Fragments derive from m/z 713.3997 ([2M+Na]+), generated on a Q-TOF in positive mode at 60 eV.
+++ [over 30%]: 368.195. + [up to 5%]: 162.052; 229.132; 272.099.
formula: C19H27N3O3
precursor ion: C38H54N6NaO6+
name: N-[3-(cyclohexylmethoxy)pyridin-2-yl]-1-methyl-2-oxopiperidine-4-carboxamide
smiles: CN1CCC(C(=O)Nc2ncccc2OCC2CCCCC2)CC1=O
